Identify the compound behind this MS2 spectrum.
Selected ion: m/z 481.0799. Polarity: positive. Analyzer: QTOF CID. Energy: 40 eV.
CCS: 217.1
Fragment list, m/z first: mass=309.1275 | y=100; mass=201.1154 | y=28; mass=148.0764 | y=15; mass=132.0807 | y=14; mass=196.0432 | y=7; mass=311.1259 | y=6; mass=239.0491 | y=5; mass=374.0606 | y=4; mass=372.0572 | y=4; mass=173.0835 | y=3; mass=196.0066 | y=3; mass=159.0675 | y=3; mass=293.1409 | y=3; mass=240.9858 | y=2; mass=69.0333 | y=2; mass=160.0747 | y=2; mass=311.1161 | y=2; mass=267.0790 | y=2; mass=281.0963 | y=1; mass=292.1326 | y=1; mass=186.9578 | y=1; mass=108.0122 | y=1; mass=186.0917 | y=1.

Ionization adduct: [M+H]+
Which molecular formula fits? C21H25BrN2O4S
Assigned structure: CN(C)S(=O)(=O)c1ccc2c(c1)CCCN2C(=O)CCCOc1ccc(Br)cc1
